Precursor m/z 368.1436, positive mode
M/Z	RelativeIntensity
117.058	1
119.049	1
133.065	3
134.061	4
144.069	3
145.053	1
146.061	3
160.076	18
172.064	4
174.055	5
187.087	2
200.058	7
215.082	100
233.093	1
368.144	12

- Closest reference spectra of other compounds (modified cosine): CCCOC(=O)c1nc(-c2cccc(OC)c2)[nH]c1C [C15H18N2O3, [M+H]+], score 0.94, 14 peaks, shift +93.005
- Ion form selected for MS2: [M+H]+
- Neutral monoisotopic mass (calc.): 367.1354
- Possible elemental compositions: C10H22N7O6P (-1.6 ppm), C20H21N3O2S (+2.4 ppm), C15H21F4N3OS (+5.9 ppm), C10H22F4N5O3P (-9.0 ppm); 85 CHNOPSFCl formulas within 10 ppm
- What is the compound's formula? C20H21N3O2S
- Equivalents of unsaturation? 12
- Tentative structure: c1ccc(SC)cc1N(C)C(=O)c1nc(-c2cccc(OC)c2)[nH]c1C
- Instrument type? Bruker timsTOF Pro 2
- CE: 20/40/60 eV combined
- CCS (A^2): 187.5
